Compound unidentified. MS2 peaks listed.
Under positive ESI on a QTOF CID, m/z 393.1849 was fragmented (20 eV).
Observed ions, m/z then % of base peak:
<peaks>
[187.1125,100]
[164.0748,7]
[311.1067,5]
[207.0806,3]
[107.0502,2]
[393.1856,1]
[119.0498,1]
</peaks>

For [M+H]+ the neutral molecule weighs 393.1849 - 1.0073 = 392.1776.
At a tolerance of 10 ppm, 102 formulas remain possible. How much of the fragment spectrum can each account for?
C18H22F2N6O2 +1.0 ppm, 100%
C13H25F5N6S -1.4 ppm, 100%
C20H28N2O4S +1.6 ppm, 97%
C13H23ClF2N10 +3.2 ppm, 100%
Fragment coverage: C20H28N2O4S equals C18H22F2N6O2. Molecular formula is C20H28N2O4S (+1.6 ppm, RDBE 8).
Fragment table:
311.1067 C14H19N2O4S+, loss of C6H10
187.1125 C13H15O+, loss of C7H14N2O3S
164.0748 C6H14NO2S+, loss of C14H15NO2
Annotation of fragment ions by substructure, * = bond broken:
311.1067 *Oc1ccccc1C(*)NC(=O)N1CCS(=O)(=O)CCC1C
187.1125 *C1CC2(CCCC2)Oc2ccccc21
164.0748 *N1CCS(=O)(=O)CCC1C
Identified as CC1CCS(=O)(=O)CCN1C(=O)NC1CC2(CCCC2)Oc2ccccc21 (molecular formula C20H28N2O4S).
